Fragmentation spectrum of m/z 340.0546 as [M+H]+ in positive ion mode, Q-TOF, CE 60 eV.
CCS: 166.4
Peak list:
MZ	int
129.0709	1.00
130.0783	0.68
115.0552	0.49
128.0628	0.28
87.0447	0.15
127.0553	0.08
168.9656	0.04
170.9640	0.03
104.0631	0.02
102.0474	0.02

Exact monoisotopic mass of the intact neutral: 339.0470. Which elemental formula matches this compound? C15H18BrNO3. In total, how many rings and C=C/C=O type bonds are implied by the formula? 7. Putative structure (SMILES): O=C(C1COCCO1)N1CCCC1c1cccc(Br)c1.
